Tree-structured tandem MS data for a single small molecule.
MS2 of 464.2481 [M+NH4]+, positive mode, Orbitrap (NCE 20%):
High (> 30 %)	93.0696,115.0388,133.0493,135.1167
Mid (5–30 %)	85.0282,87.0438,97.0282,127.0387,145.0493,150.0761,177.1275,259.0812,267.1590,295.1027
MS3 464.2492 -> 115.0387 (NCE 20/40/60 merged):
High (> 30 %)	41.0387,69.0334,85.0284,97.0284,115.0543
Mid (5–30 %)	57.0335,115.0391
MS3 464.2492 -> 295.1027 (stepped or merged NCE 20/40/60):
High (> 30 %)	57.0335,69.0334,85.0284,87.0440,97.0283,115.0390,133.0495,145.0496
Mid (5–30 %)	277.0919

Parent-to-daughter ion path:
C21H38NO10+ -(C16H31NO7)-> C5H7O3+
C21H38NO10+ -(C10H19NO)-> C11H19O9+
Formula: C21H34O10
Smiles: CC1(C)C2CC=C(COC3OC(COC4OCC(O)(CO)C4O)C(O)C(O)C3O)C1C2
